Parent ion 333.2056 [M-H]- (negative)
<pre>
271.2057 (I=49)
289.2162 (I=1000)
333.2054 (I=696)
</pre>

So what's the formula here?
C20H30O4
Fragmentation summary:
289.2162 C19H29O2-, 271.2057 C19H27O-
Instrument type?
Orbitrap ID-X
Collision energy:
NCE 20
